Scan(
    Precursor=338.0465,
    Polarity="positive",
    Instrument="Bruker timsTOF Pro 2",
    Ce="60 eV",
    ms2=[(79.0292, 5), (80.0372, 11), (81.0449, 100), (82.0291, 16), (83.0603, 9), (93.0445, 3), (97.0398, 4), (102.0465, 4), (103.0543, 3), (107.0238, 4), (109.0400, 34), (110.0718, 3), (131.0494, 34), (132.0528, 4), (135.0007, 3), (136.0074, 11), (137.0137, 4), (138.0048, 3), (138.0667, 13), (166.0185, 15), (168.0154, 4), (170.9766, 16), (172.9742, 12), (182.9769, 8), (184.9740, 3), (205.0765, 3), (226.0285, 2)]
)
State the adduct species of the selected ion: [M+H]+
Based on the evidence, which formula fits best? C15H13Cl2N3O2
Name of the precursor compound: N-(4,6-dichloro-2-hydroxy-2,3-dihydro-1H-inden-1-yl)-N-methylpyridazine-4-carboxamide
Deduced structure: CN(C(=O)c1ccnnc1)C1c2cc(Cl)cc(Cl)c2CC1O
